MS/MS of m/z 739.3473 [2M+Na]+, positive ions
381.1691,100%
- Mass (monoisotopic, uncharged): 358.1794
- What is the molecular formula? C22H22N4O
- Which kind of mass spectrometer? Bruker timsTOF Pro 2
- Collision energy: 40 eV
- Collision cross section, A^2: 265.2
